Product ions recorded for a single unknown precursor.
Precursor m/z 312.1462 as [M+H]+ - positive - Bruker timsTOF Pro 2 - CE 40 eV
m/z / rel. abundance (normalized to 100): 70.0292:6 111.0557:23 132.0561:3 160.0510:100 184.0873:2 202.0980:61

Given [M+H]+, one obtains M = 312.1462 - 1.0073 = 311.1389 Da.
Formula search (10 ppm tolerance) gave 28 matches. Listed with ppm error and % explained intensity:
C16H17N5O2 +2.2 ppm, 100%
C11H18ClN9 +5.0 ppm, 99%
C11H15F2N9 -9.4 ppm, 100%
Fragments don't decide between C16H17N5O2 and C11H15F2N9 here. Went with C16H17N5O2 (+2.2 ppm, RDBE 11).
So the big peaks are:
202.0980 C11H12N3O+, loss of C5H6N2O
160.0510 C8H6N3O+, loss of C8H12N2O
111.0557 C5H7N2O+, loss of C11H11N3O
Identity: 6-methoxy-N-(1-propyl-1H-1,3-benzodiazol-2-yl)pyrimidine-4-carboxamide, C16H17N5O2, structure CCCn1c(NC(=O)c2cc(OC)ncn2)nc2ccccc21.
